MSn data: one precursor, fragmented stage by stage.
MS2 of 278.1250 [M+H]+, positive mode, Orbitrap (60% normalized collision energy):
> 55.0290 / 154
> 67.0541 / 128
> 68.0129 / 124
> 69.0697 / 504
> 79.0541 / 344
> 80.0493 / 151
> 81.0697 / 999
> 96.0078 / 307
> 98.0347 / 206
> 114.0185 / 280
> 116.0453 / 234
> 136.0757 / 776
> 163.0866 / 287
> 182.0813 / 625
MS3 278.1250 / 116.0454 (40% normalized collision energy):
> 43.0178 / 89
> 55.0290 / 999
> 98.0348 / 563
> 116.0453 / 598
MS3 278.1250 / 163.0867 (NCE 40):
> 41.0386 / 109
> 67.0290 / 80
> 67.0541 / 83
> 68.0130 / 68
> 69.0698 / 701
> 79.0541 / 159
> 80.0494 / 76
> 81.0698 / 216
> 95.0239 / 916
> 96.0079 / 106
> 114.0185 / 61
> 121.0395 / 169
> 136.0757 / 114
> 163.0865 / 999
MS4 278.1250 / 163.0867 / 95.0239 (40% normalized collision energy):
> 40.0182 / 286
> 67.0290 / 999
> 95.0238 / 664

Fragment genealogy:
C12H16N5O3+, minus C3H5N3O2 gives C9H11N2O+, minus C5H8 gives C4H3N2O+
Question: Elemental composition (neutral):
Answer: C12H15N5O3
Question: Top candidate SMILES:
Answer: O=C(NCc1nc(=O)[nH][nH]1)c1coc(C2CCCC2)n1
